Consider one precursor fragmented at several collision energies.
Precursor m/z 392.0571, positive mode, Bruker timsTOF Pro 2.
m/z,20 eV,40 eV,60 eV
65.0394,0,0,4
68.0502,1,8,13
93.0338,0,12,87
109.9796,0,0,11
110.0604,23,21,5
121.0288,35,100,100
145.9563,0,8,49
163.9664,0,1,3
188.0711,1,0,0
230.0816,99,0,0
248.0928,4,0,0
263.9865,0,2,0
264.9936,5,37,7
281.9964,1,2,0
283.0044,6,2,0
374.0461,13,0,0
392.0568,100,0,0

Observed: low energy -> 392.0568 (C18H16Cl2N3O3+) base peak; high energy -> 121.0288 (C7H5O2+) base peak.
adduct: [M+H]+
fragments: 374.0461 C18H14Cl2N3O2+, 264.9936 C12H7Cl2N2O+, 230.0816 C13H12NO3+, 145.9563 C5H2Cl2N+, 121.0288 C7H5O2+, 110.0604 C6H8NO+, 109.9796 C5HClN+, 93.0338 C6H5O+
formula: C18H15Cl2N3O3
smiles: Cc1noc(C)c1COc1cccc(C(=O)Nc2cc(Cl)c(Cl)cn2)c1
name: N-(4,5-dichloropyridin-2-yl)-3-[(3,5-dimethyl-1,2-oxazol-4-yl)methoxy]benzamide
